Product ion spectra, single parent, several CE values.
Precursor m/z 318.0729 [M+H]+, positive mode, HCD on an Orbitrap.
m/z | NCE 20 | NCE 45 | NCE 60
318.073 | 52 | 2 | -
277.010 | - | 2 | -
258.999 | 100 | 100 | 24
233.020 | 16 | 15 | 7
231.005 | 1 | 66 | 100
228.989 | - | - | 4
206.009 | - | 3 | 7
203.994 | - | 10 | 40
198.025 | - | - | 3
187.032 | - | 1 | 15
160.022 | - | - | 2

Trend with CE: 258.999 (C12H7N2OS2+) dominant early, 231.005 (C11H7N2S2+) dominant late.
- Suggest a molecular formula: C15H15N3OS2
- Identify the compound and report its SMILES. CC(C)NC(=O)c1sc2nc(-c3cccs3)ccc2c1N
- Can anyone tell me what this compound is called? 3-amino-N-isopropyl-6-(2-thienyl)thieno[2,3-b]pyridine-2-carboxamide
